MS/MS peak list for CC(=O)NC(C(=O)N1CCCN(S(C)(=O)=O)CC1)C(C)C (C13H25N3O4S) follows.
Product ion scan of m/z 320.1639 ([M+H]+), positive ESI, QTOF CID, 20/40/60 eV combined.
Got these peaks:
{add_peak(70.064, 33)(C4H8N+) add_peak(72.082, 221)(C4H10N+) add_peak(99.053, 37) add_peak(99.093, 250)(C5H11N2+) add_peak(101.109, 74)(C5H13N2+) add_peak(114.093, 56)(C6H12NO+) add_peak(143.091, 23) add_peak(179.085, 1000)(C6H15N2O2S+) add_peak(180.093, 49) add_peak(181.080, 81) add_peak(181.085, 25) add_peak(320.161, 32)}
CCS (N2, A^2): 163.5
